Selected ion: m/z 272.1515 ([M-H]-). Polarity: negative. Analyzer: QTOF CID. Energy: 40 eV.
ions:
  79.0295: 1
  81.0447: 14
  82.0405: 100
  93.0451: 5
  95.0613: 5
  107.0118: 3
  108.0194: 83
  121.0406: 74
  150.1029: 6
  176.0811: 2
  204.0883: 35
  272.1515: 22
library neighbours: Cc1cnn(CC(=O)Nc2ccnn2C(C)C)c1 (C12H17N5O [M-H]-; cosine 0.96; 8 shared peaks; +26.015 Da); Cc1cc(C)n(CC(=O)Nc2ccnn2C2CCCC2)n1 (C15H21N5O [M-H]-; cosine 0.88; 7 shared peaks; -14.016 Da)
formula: C14H19N5O
precursor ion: C14H18N5O-
smiles: Cc1cnn(CC(=O)Nc2ccnn2C2CCCC2)c1
